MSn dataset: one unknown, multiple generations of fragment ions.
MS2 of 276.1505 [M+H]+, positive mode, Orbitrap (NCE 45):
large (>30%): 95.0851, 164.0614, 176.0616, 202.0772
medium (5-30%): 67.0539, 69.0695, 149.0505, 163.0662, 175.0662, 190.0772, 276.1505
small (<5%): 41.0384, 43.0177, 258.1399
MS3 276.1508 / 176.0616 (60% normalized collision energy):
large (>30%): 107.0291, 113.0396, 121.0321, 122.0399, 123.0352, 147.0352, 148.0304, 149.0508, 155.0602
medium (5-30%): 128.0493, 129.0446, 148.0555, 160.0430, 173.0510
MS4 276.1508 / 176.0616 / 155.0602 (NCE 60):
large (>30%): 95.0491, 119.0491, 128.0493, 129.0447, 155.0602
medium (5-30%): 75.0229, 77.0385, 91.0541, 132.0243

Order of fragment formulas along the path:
C15H19FN3O+, minus C6H12O gives C9H7FN3+
- Which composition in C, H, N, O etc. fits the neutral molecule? C15H18FN3O
- SMILES: CC1(C)CCC(CNc2ncnc3ccc(F)cc23)O1
